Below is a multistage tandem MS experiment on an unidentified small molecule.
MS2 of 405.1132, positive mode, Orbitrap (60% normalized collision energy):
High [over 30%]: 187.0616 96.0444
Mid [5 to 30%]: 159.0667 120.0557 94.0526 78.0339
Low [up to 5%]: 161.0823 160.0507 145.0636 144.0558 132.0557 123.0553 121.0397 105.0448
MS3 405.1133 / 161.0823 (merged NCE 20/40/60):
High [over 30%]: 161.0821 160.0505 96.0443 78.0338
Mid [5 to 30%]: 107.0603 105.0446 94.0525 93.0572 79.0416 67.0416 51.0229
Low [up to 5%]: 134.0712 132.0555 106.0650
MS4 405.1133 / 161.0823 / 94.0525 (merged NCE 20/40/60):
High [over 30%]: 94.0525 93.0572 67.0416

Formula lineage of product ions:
C20H17N6O2S+, minus C12H8N2O2S gives C8H9N4+
Adduct: [M+H]+
Formula: C20H16N6O2S
Smiles: Nc1c(C(=O)Nc2cccc(NC(=O)c3cccs3)c2)cnn1-c1ccccn1
